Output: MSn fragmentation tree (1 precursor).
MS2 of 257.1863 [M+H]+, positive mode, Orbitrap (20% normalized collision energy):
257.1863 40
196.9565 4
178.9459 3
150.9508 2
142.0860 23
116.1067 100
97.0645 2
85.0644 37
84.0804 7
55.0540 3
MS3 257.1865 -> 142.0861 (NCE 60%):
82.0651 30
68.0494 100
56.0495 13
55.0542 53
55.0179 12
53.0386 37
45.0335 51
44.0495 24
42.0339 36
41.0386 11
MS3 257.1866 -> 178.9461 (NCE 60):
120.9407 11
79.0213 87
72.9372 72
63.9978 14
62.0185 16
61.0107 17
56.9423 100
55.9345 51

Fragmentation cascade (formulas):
C13H25N2O3+ -(C6H13NO)-> C7H12NO2+
1. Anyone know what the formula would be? C13H24N2O3
2. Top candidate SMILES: COC1CC(N(C)C(=O)NCC2CCCOC2)C1
